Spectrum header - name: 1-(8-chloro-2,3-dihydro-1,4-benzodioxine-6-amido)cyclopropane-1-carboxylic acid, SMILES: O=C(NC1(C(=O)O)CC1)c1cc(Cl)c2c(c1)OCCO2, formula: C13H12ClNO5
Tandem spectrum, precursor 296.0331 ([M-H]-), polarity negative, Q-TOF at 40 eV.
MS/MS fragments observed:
strong (>30%): 160.040 194.974
medium (5-30%): 132.047 133.030 169.005 188.035 208.987 211.016
CCS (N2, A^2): 238.1
